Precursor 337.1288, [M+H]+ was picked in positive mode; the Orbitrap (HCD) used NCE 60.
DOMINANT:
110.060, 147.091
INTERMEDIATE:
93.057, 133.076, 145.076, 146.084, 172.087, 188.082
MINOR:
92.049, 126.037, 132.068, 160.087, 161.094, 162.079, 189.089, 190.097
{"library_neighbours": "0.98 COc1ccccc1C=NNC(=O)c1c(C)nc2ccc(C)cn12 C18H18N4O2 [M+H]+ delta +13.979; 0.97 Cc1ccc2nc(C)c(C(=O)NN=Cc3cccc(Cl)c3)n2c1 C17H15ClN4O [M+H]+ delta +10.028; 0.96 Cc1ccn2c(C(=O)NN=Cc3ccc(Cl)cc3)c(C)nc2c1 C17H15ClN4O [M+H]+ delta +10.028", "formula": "C18H16N4O3", "smiles": "Cc1ccn2c(C(=O)NN=Cc3ccc4c(c3)OCO4)c(C)nc2c1"}
